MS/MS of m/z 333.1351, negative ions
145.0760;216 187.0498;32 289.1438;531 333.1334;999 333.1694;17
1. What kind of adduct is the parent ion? [M-H]-
2. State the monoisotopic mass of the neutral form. 334.1430
3. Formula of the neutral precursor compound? C19H18N4O2
4. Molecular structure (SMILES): c1(Nc2ccnc(Nc3cc(C)cc(C)c3)n2)ccc(C(=O)O)cc1
5. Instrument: Orbitrap ID-X
6. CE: 20% (normalized)
